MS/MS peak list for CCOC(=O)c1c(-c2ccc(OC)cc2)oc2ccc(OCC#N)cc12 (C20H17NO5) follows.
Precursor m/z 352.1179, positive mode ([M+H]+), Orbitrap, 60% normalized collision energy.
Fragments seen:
strong [over 30%] | 238.062 [C15H10O3+],210.067 [C14H10O2+]
medium [5 to 30%] | 266.058 [C16H10O4+],251.070 [C16H11O3+]
